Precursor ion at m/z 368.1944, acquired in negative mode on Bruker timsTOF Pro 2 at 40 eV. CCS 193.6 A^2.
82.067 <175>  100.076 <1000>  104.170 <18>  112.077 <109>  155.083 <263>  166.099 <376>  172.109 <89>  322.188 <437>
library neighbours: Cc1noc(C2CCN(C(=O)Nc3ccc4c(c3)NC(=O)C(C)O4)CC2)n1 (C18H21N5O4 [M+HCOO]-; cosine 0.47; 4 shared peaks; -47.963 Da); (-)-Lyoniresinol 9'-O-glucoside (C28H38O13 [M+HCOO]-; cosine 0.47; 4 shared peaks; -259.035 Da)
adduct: [M+HCOO]-
candidate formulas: C15H25N5O3 (+1.4 ppm), C10H26ClN9O (+4.1 ppm), C13H22FN9 (-6.3 ppm), C15H28ClF2N3 (+6.9 ppm); 16 CHNOPSFCl formulas within 10 ppm
formula: C15H25N5O3
precursor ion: C16H26N5O5-
fragments: 322.188 C15H24N5O3-; 166.099 C8H12N3O-; 155.083 C7H11N2O2-; 100.076 C5H10NO-; 82.067 C5H8N-
smiles: Cc1noc(C2CCN(C(=O)NCCC(=O)NC(C)C)CC2)n1
